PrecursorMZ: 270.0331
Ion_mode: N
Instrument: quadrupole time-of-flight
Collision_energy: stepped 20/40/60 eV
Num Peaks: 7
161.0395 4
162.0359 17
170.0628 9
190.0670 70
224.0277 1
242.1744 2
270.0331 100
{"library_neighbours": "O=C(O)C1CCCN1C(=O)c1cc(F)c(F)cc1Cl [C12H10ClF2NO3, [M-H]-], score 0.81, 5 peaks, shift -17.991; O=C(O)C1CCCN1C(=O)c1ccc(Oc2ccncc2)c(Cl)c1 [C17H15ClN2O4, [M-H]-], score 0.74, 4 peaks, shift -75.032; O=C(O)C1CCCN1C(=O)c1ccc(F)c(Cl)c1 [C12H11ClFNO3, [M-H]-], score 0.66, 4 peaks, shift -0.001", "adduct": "[M-H]-", "neutral_mass": "271.0411", "candidate_formulas": "C12H11ClFNO3 (-2.9 ppm), C7H8F3N3O5 (-4.5 ppm), C9H5N9S (+5.6 ppm), C13H6F5N (-6.1 ppm), C8H4F3N7O (-9.5 ppm); 33 CHNOPSFCl formulas within 10 ppm", "formula": "C12H11ClFNO3", "smiles": "O=C(O)C1CCCN1C(=O)c1ccc(F)cc1Cl"}
